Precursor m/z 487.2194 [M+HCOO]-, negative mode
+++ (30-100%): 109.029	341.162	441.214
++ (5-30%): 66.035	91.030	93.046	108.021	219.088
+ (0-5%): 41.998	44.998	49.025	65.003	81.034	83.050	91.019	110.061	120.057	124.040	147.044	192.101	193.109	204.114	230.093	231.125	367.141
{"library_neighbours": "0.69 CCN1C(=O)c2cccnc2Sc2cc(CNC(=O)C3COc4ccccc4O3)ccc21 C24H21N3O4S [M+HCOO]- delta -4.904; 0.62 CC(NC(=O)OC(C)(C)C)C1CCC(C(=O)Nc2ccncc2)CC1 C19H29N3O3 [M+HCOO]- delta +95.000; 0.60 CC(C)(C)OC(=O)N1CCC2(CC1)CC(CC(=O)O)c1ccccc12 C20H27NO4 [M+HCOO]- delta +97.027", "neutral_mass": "442.2216", "formula": "C23H30N4O5", "neutral_losses": "CH2O2 (formic acid from the adduct) to 441.214", "groups": "amide, carbamate, benzene ring, piperidine, pyrazole", "smiles": "CC(C)(C)OC(=O)N1CCCC(C(=O)Nc2cnn(CC3COc4ccccc4O3)c2)C1", "instrument": "Orbitrap ID-X, MSn scans merged into one pseudo-MS2", "collision_energy": "merged NCE 15/20/40/60"}
